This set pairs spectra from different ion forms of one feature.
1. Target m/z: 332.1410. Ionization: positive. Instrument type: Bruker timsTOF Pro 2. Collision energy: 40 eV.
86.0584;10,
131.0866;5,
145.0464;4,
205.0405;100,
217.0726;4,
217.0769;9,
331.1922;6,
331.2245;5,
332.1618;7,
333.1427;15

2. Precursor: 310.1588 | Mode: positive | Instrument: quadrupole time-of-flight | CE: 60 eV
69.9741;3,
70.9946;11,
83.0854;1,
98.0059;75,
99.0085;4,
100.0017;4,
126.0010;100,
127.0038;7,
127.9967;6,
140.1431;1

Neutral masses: 309.1518 from 332.1410 as [M+Na]+, 309.1515 from 310.1588 as [M+H]+.
Formula: C15H23N3O2S
Fragments: from the [M+H]+ precursor, 126.0010 C5H4NOS+, 98.0059 C4H4NS+
Smiles: Cc1cc(C(=O)NC(C)(C)C(=O)NCC2CCCC2)ns1
